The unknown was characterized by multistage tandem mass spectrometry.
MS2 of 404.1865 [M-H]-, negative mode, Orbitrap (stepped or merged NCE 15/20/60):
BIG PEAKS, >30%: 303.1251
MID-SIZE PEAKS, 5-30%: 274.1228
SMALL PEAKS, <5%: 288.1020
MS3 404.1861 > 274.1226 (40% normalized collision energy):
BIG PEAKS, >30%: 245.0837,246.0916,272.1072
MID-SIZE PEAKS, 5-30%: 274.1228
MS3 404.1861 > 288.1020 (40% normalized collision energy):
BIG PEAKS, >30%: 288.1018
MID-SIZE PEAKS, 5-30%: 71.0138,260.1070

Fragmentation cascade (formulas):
C25H26NO4- -(C6H10O3)-> C19H16NO-
C25H26NO4- -(C6H12O2)-> C19H14NO2-
Empirical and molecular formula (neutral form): C25H27NO4. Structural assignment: Cc1nc2ccccc2c(-c2ccc3c(c2)CCCO3)c1C(OC(C)(C)C)C(=O)O.
